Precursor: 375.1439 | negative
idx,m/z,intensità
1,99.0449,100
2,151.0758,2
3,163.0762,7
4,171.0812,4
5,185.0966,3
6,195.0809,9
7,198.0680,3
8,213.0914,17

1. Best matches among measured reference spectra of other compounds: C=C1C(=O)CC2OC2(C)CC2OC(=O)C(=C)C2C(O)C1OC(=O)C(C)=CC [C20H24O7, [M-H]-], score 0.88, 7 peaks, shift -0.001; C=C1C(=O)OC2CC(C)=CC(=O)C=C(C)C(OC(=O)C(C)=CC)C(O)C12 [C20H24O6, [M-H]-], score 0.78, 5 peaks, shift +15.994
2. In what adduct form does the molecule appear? [M-H]-
3. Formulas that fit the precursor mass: C14H31ClFN2O2PS (-1.2 ppm), C15H31Cl2FN2OS (-1.7 ppm), C20H24O7 (-2.7 ppm), C16H26ClFN4OS (+3.2 ppm); 54 CHNOPSFCl formulas within 5 ppm
4. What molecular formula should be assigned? C20H24O7
5. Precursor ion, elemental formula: C20H23O7-
6. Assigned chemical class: Fatty Acyls / Fatty acid esters
7. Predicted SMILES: C=C1CC(=O)C2OC2(C)CC2OC(=O)C(=C)C2C(O)C1OC(=O)C(C)=CC
8. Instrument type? Orbitrap ID-X, MSn scans merged into one pseudo-MS2
9. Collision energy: stepped or merged NCE 20/30/40/60
